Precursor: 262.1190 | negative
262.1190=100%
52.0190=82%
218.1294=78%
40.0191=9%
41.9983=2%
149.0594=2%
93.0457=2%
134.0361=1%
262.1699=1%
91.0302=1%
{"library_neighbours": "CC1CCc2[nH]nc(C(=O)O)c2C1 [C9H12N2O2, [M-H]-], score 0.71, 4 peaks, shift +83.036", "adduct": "[M-H]-", "formula": "C13H17N3O3", "fragments": "218.1294 C12H16N3O-, 52.0190 C3H2N-, 40.0191 C2H2N-", "smiles": "Cc1ccc(C(=O)N2CCCC(C)(C(=O)O)C2)nn1", "instrument": "Orbitrap ID-X, MSn scans merged into one pseudo-MS2", "collision_energy": "NCE 20/30/40/60 merged"}
